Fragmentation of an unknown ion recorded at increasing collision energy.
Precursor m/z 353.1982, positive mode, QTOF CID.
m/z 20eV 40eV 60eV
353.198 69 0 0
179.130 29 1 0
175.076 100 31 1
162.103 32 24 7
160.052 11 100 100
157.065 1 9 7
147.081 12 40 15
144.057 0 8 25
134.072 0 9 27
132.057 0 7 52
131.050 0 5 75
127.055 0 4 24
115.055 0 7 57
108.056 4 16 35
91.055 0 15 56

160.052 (C8H6N3O+) becomes the base peak at high energy, while 175.076 (C11H11O2+) holds that role at low energy.
Adduct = [M+H]+
Fragments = 179.130 C9H15N4+, 175.076 C11H11O2+, 162.103 C9H12N3+, 160.052 C8H6N3O+, 147.081 C10H11O+, 144.057 C8H6N3+, 134.072 C7H8N3+, 132.057 C7H6N3+
Formula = C20H24N4O2
Smiles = COc1ccccc1C1CC1C(=O)NC1CCN(c2ncccn2)CC1
